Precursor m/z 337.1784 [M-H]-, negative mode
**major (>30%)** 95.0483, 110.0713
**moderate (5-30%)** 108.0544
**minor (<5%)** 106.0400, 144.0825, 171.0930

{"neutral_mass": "338.1855", "formula": "C18H22N6O", "smiles": "Cc1ccc(-n2nc(NCC(=O)Nc3cc(C)nn3C)cc2C)cc1", "instrument": "Bruker timsTOF Pro 2", "collision_energy": "60 eV", "ccs": "201.0"}
